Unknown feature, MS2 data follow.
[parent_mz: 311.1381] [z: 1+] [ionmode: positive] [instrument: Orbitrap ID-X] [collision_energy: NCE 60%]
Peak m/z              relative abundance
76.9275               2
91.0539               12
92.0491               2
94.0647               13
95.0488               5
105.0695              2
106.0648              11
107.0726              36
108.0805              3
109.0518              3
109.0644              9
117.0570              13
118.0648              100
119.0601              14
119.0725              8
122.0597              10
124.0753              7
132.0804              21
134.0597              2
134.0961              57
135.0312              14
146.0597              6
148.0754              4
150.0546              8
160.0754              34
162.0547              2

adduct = [M+H]+
formula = C18H18N2O3
smiles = COc1ccccc1N1C(=O)CC(Nc2ccc(C)cc2)C1=O
